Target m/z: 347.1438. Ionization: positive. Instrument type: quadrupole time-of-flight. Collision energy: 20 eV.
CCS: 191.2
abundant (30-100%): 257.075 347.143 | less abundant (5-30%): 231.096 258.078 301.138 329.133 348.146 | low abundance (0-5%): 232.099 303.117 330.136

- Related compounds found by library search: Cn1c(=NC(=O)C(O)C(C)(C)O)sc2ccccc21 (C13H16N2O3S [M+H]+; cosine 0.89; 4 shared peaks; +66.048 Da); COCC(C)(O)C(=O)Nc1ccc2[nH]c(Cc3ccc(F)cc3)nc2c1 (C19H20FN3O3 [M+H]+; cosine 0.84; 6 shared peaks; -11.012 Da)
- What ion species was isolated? [M+H]+
- Neutral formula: C18H22N2O3S
- Peak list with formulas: 329.133 C18H21N2O2S+; 301.138 C17H21N2OS+; 257.075 C14H13N2OS+; 231.096 C13H15N2S+
- What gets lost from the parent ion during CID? H2O (water) to 329.133
- Suggested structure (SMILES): Cc1sc(NC(=O)C(C)(O)C(C)O)nc1-c1ccc2c(c1)CCC2
